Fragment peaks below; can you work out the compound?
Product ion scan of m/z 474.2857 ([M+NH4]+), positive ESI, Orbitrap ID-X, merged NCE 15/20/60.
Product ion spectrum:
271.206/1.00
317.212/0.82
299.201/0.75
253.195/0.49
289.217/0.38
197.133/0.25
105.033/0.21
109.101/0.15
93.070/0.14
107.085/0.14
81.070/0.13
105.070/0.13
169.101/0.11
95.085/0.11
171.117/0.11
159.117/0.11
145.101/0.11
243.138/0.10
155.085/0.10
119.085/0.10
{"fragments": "317.212 C20H29O3+, 299.201 C20H27O2+, 271.206 C19H27O+", "diagnostic_ions": "105.033 = benzoyl", "formula": "C27H36O6", "rdbe": "10", "groups": "carboxylic acid, ester, alcohol, benzene ring", "smiles": "C=C1C(O)C(OC(=O)c2ccccc2)C2C(C)(C(=O)O)CCCC2(C)C1CCC(C)=CCO", "reported_from": "Scoparia dulcis"}
